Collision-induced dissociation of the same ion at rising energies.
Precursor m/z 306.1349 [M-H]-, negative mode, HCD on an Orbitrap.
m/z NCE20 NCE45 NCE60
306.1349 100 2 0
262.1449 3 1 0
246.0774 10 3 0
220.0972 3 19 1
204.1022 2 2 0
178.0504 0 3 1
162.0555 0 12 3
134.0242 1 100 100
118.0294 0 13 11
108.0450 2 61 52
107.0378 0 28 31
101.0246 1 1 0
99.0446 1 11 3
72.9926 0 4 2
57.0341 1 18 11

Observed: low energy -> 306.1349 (C16H20NO5-) base peak; high energy -> 134.0242 (C7H4NO2-) base peak.
{"fragments": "246.0774 C13H12NO4-; 220.0972 C12H14NO3-; 162.0555 C9H8NO2-; 134.0242 C7H4NO2-; 118.0294 C7H4NO-; 108.0450 C6H6NO-; 107.0378 C6H5NO-; 99.0446 C5H7O2-", "formula": "C16H21NO5", "smiles": "CCCOc1ccccc1NC(=O)C1CC(C)C(C(=O)O)O1"}
